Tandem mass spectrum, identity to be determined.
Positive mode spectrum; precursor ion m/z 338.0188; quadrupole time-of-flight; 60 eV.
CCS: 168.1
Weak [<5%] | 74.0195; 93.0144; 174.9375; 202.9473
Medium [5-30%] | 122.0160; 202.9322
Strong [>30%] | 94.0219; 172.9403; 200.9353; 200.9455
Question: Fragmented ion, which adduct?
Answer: [M+H]+
Question: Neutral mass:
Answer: 337.0114
Question: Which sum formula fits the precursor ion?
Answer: C15H14BrFNO2+
Question: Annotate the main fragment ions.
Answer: 200.9353 C7H3BrFO+, 172.9403 C6H3BrF+, 122.0160 C7H3FO+, 94.0219 C6H3F+, 93.0144 C6H2F+
Question: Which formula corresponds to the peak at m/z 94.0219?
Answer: C6H3F+
Question: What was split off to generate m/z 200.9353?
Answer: C8H11NO
Question: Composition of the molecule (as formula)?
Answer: C15H13BrFNO2
Question: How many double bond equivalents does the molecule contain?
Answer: 9
Question: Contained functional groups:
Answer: amide; alcohol; benzene ring; aryl fluoride; aryl bromide
Question: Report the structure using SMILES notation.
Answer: O=C(Nc1ccc(CCO)cc1)c1c(F)cccc1Br
